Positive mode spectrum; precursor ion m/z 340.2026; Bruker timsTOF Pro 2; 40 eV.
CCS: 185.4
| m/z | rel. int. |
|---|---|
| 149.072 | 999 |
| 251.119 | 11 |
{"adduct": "[M+H]+", "neutral_mass": "339.1947", "candidate_formulas": "C20H25N3O2 (+1.9 ppm), C17H29ClF3N (+3.7 ppm), C13H22FN9O (+6.5 ppm), C17H29N3O2S (-8.0 ppm); 29 CHNOPSFCl formulas within 10 ppm", "formula": "C20H25N3O2", "name": "3-(5,5-dimethyl-2-phenylmorpholine-4-carbonyl)-4,5,6,7-tetrahydro-2H-indazole", "smiles": "CC1(C)COC(c2ccccc2)CN1C(=O)c1[nH]nc2c1CCCC2"}
